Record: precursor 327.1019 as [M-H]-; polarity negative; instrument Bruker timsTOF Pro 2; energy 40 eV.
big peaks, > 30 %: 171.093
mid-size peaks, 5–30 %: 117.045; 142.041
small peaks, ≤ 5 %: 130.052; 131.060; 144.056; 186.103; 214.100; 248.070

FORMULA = C17H17ClN4O
FRAGMENTS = 171.093 C11H11N2-; 142.041 C8H4N3-; 117.045 C7H5N2-
RDBE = 11
SMILES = C(C)(C)C(NC(=O)c1ccncc1Cl)c1nc2ccccc2[nH]1
